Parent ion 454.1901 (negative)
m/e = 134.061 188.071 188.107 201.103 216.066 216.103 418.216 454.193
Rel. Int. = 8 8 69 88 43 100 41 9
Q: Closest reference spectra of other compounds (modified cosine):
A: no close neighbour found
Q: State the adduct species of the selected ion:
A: [M+Cl]-
Q: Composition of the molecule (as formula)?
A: C25H29N3O3
Q: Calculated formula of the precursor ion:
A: C25H29ClN3O3-
Q: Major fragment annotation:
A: 216.103 C13H14NO2-; 216.066 C12H10NO3-; 201.103 C12H13N2O-
Q: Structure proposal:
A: CC(C)c1ccc(NC(=O)C2CC(=O)N(c3cccc(NC(=O)C4CCC4)c3)C2)cc1
Q: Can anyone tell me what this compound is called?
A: 1-(3-CYCLOBUTANEAMIDOPHENYL)-5-OXO-N-[4-(PROPAN-2-YL)PHENYL]PYRROLIDINE-3-CARBOXAMIDE
Q: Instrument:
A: Orbitrap ID-X
Q: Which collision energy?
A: NCE 20/30/60 merged
